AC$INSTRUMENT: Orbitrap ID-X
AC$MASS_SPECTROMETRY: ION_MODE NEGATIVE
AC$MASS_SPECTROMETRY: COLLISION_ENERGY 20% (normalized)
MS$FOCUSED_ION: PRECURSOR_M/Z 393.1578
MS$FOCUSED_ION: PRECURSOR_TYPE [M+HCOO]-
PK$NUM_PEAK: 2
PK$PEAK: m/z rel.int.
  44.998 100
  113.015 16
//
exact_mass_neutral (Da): 348.1598
Which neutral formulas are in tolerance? C17H21FN4O3 (-0.5 ppm), C13H20N10S (+0.8 ppm), C12H22ClFN8O (+2.0 ppm), C10H27ClFN6O2P (-2.8 ppm), C12H25ClN8S (-4.4 ppm); 30 CHNOPSFCl formulas within 5 ppm
Deduce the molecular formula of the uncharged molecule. C17H21FN4O3
Elucidated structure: Cc1noc(C)c1CC(=O)NC1CCC(Oc2ncc(F)cn2)CC1
